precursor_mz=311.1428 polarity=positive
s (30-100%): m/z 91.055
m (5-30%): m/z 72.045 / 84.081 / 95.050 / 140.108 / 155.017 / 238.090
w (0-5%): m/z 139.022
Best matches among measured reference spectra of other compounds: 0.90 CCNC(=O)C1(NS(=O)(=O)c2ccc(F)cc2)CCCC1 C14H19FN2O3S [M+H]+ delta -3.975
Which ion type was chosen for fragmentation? [M+H]+
exact_mass_neutral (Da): 310.1351
What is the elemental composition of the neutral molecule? C15H22N2O3S
SMILES: CCNC(=O)C1(NS(=O)(=O)c2ccc(C)cc2)CCCC1
Library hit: N-ethyl-1-(4-methylbenzenesulfonamido)cyclopentane-1-carboxamide
Instrument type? Bruker timsTOF Pro 2
Which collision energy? 40 eV
CCS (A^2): 170.0
